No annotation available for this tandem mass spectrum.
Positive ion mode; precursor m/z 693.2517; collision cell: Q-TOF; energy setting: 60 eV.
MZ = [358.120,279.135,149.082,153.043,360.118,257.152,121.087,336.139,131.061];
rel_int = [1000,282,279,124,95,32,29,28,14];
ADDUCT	[2M+Na]+
FORMULA	C16H21N3O3S
RDBE	8
SMILES	CC1CCN(C(=O)CN(c2cccc(C#N)c2)S(C)(=O)=O)CC1
